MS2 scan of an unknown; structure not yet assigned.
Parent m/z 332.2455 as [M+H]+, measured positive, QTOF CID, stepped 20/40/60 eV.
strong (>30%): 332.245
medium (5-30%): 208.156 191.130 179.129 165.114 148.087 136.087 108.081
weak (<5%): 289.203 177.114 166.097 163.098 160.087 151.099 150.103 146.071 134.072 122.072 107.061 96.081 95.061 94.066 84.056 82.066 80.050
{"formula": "C18H29N5O", "smiles": "C1N(C(=O)CC2CC(C)(C)C2)CC12CN(C)CC2c1nnc(C)[nH]1"}
